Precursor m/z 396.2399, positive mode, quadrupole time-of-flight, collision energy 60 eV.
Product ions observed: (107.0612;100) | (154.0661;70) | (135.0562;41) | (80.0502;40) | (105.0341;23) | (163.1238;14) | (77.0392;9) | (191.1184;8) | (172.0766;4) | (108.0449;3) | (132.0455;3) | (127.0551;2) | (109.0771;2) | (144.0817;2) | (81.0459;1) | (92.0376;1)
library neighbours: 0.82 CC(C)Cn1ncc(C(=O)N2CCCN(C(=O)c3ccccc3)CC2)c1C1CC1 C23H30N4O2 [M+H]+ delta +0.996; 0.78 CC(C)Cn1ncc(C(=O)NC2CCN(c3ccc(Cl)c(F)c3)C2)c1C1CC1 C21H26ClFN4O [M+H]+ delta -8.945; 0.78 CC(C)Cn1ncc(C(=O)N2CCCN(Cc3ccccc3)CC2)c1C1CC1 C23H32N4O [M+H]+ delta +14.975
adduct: [M+H]+
formula: C22H29N5O2
groups: amide, aniline nitrogen, benzene ring, pyrrolidine, pyrazole
smiles: CC(C)Cn1ncc(C(=O)NC2CCN(c3ccccc3C(N)=O)C2)c1C1CC1
